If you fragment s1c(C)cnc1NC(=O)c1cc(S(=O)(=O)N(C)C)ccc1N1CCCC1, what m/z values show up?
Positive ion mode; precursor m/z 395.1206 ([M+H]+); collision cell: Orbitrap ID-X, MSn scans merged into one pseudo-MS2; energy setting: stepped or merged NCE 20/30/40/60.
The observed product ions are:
Big peaks [>30%] | 281.0960 [C13H17N2O3S+] / 155.0730 / 154.0652 [C11H8N+]
Mid-size peaks [5-30%] | 395.1212 [C17H23N4O3S2+] / 173.0838 [C11H11NO+] / 172.0759 [C11H10NO+] / 145.0887 [C10H11N+]
Small peaks [<5%] | 205.0736 / 145.0648 / 144.0809 [C10H10N+] / 127.0542 [C10H7+] / 95.0491
